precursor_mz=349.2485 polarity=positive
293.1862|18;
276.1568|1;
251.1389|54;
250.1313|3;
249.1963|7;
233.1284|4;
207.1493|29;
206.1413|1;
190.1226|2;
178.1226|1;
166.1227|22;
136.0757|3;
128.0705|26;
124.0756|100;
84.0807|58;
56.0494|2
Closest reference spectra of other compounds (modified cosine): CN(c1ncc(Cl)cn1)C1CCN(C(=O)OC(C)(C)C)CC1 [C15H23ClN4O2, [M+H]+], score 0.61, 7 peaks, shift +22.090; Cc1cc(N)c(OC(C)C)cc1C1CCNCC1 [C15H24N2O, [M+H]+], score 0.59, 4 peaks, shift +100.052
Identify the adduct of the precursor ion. [M+H]+
Best-fit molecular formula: C20H32N2O3
Peak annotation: 251.1389 C13H19N2O3+; 124.0756 C7H10NO+; 84.0807 C5H10N+
What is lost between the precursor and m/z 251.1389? C7H14
Anyone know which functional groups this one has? aniline nitrogen; carbamate; benzene ring; piperidine
Putative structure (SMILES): Cc1cc(N)c(OC(C)C)cc1C1CCN(C(=O)OC(C)(C)C)CC1
Instrument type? Orbitrap ID-X
CE: NCE 30%
